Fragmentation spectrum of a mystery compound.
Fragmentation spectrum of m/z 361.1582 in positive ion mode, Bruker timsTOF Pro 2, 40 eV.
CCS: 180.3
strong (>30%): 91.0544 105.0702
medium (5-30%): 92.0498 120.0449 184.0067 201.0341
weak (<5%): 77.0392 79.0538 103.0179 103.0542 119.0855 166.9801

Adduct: [M+H]+
Diagnostic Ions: 91.0544 = benzyl/tropylium, 77.0392 = phenyl
Formula: C19H24N2O3S
Groups: amide; sulfonamide; benzene ring
Smiles: CC(C)C(CNS(=O)(=O)c1cccc(C(N)=O)c1)Cc1ccccc1
